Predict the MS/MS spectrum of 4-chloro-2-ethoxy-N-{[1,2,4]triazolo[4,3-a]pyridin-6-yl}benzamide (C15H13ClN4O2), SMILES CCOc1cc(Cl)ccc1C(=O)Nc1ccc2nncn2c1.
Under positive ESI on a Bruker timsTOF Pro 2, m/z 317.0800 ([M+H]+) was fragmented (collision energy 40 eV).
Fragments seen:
|Product m/z|I|
|:-:|:-:|
|108.056|16.6|
|134.035|6.5|
|134.059|46.5|
|135.067|35.1|
|154.990|25.2|
|155.026|16.7|
|161.046|100.0|
|183.021|6.4|
|259.038|7.7|
|287.033|25.5|
|288.041|25.8|
Collision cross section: 176.2
